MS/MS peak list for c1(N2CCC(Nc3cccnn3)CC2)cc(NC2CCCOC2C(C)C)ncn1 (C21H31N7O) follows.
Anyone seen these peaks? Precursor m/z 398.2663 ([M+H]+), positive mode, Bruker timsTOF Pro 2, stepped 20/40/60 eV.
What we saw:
# > 30 %
398.2668 [C21H32N7O+]
# 5–30 %
123.0667 [C5H7N4+] 127.1121 [C8H15O+] 177.1139 [C9H13N4+] 249.1711 [C13H21N4O+] 272.1620 [C13H18N7+] 303.2182 [C17H27N4O+]
# ≤ 5 %
71.0493 [C4H7O+] 149.0822 [C7H9N4+]
Collision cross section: 200.2
